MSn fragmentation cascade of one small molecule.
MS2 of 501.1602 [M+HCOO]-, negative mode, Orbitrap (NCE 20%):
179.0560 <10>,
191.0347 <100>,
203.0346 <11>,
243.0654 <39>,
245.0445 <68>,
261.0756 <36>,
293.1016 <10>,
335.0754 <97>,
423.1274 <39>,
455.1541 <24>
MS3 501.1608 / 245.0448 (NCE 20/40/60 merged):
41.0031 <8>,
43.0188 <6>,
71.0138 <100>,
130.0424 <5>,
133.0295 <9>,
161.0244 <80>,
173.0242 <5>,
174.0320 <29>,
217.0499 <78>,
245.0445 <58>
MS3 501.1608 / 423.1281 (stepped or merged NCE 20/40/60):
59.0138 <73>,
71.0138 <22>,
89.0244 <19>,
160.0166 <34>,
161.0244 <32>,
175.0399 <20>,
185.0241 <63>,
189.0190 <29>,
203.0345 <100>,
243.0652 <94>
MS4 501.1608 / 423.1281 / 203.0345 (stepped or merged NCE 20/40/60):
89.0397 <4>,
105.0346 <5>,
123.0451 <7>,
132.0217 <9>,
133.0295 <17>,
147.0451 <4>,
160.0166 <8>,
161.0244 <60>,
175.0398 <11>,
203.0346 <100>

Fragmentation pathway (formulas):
C22H29O13-, minus C9H20O8 gives C13H9O5-
C22H29O13-, minus C2H6O3 gives C20H23O10-, minus C9H16O6 gives C11H7O4-
Which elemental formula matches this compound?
C21H28O11
Structure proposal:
COc1cc2oc(=O)ccc2cc1C(OC1OC(CO)C(O)C(O)C1O)C(O)C(C)(C)O
